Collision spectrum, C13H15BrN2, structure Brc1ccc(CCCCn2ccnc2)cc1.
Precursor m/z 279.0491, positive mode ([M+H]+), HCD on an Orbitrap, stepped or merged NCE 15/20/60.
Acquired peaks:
69.0444 = 50 <C3H5N2+>
90.0461 = 7 <C7H6+>
104.0617 = 4 <C8H8+>
168.9647 = 84 <C7H6Br+>
279.0493 = 100 <C13H16BrN2+>
